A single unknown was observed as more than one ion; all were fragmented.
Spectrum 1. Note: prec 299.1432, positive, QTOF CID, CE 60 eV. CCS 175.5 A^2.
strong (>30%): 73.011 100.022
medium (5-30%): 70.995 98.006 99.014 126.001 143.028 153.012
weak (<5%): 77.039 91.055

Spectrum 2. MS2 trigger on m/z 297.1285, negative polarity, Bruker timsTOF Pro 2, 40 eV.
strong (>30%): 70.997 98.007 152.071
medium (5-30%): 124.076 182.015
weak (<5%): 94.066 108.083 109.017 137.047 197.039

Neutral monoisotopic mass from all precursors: 298.1359 from 299.1432 as [M+H]+, 298.1358 from 297.1285 as [M-H]-.
Question: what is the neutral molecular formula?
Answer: C14H22N2O3S
Question: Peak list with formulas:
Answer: from the [M-H]- precursor, 182.015 C7H6N2O2S-, 152.071 C8H10NO2-, 137.047 C7H7NO2-, 124.076 C7H10NO-, 98.007 C4H4NS-
Question: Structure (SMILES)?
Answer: c1(C(=O)NC2(CO)CC(OCC)C2(C)C)scnc1C
